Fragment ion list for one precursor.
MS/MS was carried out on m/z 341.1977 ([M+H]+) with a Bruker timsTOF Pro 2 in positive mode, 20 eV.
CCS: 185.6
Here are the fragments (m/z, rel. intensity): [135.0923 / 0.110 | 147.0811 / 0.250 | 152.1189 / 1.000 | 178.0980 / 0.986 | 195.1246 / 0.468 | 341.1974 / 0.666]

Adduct [M+H]+ -> M = 341.1977 - 1.0073 = 340.1904 Da
39 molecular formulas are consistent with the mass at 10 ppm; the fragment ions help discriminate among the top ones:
C12H24N10S -0.6 ppm, 100%
C19H24N4O2 +1.5 ppm, 100%
C16H25FN4O3 -1.9 ppm, 100%
C14H25ClN8 +4.0 ppm, 100%
Fragment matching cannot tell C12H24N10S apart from C19H24N4O2; the correct formula is C19H24N4O2 (+1.5 ppm, RDBE 10).
Candidate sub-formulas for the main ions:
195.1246 C9H15N4O+, loss of C10H10O
178.0980 C9H12N3O+, loss of C10H13NO
152.1189 C8H14N3+, loss of C11H11NO2
147.0811 C10H11O+, loss of C9H14N4O
135.0923 C8H11N2+, loss of C11H14N2O2
Annotated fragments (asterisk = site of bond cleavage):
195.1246 *NC(=O)NCc1cccc(N(C)C)n1
178.0980 *C(=O)NCc1cccc(N(C)C)n1
152.1189 *NCc1cccc(N(C)C)n1
147.0811 *C1CCc2c(OC)cccc21
Answer: C19H24N4O2, COc1cccc2c1CCC2NC(=O)NCc1cccc(N(C)C)n1
Note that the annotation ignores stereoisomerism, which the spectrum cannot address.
